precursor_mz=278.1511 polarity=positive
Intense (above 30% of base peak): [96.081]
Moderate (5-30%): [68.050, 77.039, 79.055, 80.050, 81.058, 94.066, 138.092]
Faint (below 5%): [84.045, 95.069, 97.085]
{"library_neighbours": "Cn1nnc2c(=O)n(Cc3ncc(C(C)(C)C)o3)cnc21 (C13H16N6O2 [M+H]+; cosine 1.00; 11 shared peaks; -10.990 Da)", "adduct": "[M+H]+", "candidate_formulas": "C14H19N3O3 (+4.3 ppm), C12H21F2N3S (+5.0 ppm), C14H19F4N (-5.6 ppm); 13 CHNOPSFCl formulas within 10 ppm", "formula": "C14H19N3O3", "fragments": "138.092 C8H12NO+; 96.081 C6H10N+; 94.066 C6H8N+; 81.058 C5H7N+; 80.050 C5H6N+", "smiles": "COCc1cc(=O)n(Cc2ncc(C(C)(C)C)o2)cn1", "instrument": "Bruker timsTOF Pro 2", "collision_energy": "40 eV", "ccs": "172.8"}
